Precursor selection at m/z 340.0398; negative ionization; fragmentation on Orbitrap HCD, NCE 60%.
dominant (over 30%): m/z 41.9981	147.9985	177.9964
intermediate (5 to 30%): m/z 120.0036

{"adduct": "[M-H]-", "formula": "C16H11N3O4S", "fragments": "177.9964 C8H4NO2S-; 41.9981 CNO-", "groups": "amide, nitro, benzene ring, thiophene", "smiles": "NC(=O)c1ccc(NC(=O)c2cc3cc([N+](=O)[O-])ccc3s2)cc1"}
